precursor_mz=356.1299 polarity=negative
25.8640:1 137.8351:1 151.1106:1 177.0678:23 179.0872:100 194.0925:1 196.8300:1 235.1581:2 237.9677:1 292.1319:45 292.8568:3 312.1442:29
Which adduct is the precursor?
[M-H]-
Formulas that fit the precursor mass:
C20H20FNO4 (-1.3 ppm), C14H26Cl2FN3O2 (-4.0 ppm), C10H19ClF3N9 (-9.0 ppm); 70 CHNOPSFCl formulas within 10 ppm
Molecular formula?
C20H20FNO4
Exercise: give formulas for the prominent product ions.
292.1319 C19H18NO2-; 179.0872 C11H12FO-
Any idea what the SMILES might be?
O=C(O)c1ccc(C(=O)NCC2(c3cccc(F)c3)CCOCC2)cc1
Which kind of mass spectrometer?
Bruker timsTOF Pro 2
Which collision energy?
40 eV
Collision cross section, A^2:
216.1
